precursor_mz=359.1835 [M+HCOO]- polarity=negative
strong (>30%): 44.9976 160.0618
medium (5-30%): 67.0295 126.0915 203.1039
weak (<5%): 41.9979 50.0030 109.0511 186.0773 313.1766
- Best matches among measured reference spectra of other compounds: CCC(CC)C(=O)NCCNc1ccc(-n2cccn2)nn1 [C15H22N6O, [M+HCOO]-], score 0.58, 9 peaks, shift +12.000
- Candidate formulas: C16H22N6O (-0.7 ppm), C11H22F4N6 (+3.5 ppm), C15H26N2O5 (+3.6 ppm), C13H28F2N2O2S (+4.3 ppm); 10 CHNOPSFCl formulas within 5 ppm
- What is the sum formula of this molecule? C16H22N6O
- Calculated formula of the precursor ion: C17H23N6O3-
- Top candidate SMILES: O=C(NCCNc1ccc(-n2cccn2)nn1)C1CCCCC1
- MS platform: Orbitrap ID-X
- Energy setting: NCE 60
